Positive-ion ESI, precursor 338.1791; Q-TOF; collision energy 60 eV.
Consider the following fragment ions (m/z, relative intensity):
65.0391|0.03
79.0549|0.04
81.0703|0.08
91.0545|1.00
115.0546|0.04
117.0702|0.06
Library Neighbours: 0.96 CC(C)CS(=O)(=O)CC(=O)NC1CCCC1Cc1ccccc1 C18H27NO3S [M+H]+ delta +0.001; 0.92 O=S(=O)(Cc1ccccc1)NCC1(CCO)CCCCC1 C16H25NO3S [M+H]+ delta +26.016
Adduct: [M+H]+
Candidate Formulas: C15H28FNO4S (-1.4 ppm), C18H27NO3S (+2.0 ppm), C18H24FNO4 (+8.6 ppm); 31 CHNOPSFCl formulas within 10 ppm
Formula: C18H27NO3S
Smiles: C1COCCC1CS(=O)(=O)NC1CCCC1Cc1ccccc1
